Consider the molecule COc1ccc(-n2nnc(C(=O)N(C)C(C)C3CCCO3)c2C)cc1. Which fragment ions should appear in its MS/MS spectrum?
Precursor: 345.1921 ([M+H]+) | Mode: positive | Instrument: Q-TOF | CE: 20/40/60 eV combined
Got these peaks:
99.0806 ... 343 "C6H11O+"
117.0577 ... 314
128.1074 ... 135 "C7H14NO+"
130.1230 ... 104 "C7H16NO+"
145.0529 ... 394 "C7H5N4+"
147.0684 ... 471 "C7H7N4+"
148.0758 ... 314
160.0753 ... 277
161.0808 ... 139 "C8H9N4+"
162.0909 ... 179
173.0478 ... 402
175.0630 ... 106 "C8H7N4O+"
175.0874 ... 123
176.1057 ... 345
188.0712 ... 901
190.0865 ... 319
190.1103 ... 160
247.1199 ... 196 "C12H15N4O2+"
317.1867 ... 277
345.1927 ... 1000 "C18H25N4O3+"
